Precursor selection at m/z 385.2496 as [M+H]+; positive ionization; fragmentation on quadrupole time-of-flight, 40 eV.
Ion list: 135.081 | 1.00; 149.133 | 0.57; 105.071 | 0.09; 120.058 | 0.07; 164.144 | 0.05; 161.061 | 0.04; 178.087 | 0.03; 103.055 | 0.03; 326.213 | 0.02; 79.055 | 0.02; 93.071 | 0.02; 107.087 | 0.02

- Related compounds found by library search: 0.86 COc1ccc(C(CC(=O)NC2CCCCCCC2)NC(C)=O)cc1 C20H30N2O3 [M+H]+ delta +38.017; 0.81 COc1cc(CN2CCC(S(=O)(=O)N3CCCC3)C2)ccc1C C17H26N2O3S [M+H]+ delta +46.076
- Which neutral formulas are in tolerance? C17H38Cl2N4O (+0.1 ppm), C16H32N8OS (+0.9 ppm), C22H37ClO3 (-2.1 ppm), C23H32N2O3 (+2.7 ppm), C16H37N2O6P (+8.8 ppm); 44 CHNOPSFCl formulas within 10 ppm
- What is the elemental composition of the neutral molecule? C23H32N2O3
- Formula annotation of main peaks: 149.133 C11H17+, 135.081 C9H11O+, 105.071 C8H9+
- Which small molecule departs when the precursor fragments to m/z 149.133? C12H16N2O3
- Structural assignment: COc1ccc(C(CC(=O)NCC23CC4CC(CC(C4)C2)C3)NC(C)=O)cc1
